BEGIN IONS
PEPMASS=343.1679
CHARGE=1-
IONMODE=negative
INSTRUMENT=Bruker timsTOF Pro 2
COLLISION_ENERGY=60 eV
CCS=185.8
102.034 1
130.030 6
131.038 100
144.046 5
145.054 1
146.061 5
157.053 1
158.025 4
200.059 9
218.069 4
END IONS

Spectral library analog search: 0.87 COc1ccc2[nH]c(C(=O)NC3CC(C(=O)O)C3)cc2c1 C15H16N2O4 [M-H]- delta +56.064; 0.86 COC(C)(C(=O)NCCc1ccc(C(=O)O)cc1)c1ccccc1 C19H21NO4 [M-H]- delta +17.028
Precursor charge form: [M-H]-
Determine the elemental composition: C19H24N2O4
Key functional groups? amide; alcohol; methoxy; benzene ring; indole; morpholine
Compound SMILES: COc1ccc2[nH]c(C(=O)N3CCOCC3C3CCCC3O)cc2c1
